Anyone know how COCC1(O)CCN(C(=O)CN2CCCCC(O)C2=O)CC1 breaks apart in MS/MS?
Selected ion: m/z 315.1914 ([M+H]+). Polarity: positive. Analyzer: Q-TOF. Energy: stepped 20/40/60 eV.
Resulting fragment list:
Large [30-100%]: 114.092 [C6H12NO+],142.087 [C7H12NO2+],170.082 [C8H12NO3+] | Medium [5-30%]: 70.065 [C4H8N+],85.065 [C5H9O+],96.081 [C6H10N+],128.107 [C7H14NO+],146.118 [C7H16NO2+]
Ion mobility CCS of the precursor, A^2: 175.1
